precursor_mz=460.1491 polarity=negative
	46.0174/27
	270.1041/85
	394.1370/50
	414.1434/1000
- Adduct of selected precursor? [M+HCOO]-
- Mass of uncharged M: 415.1508
- State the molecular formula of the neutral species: C22H20F3N3O2
- Major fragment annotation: 414.1434 C22H19F3N3O2-, 394.1370 C22H18F2N3O2-
- Top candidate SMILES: O=C(Cc1c[nH]c2ccc(F)cc12)NC1CCCN(Cc2ccc(F)cc2F)C1=O
- MS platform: Orbitrap ID-X
- CE: NCE 20%
